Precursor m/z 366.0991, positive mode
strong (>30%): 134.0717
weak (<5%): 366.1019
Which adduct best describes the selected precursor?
[M+H]+
Elemental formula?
C16H14F3N5S
Assign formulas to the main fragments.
134.0717 C7H8N3+
What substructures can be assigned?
benzene ring; thiazole; trifluoromethyl
Proposed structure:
CN(c1nc2c(C(F)(F)F)cccc2s1)C1CN(c2cnccn2)C1
MS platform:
Orbitrap ID-X
Collision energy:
NCE 30
